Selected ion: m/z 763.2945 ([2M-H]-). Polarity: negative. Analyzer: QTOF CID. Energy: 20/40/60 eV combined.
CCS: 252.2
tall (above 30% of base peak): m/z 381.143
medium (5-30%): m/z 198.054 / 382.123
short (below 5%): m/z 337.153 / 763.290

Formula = C19H21F3N2O3
Fragments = 381.143 C19H20F3N2O3-
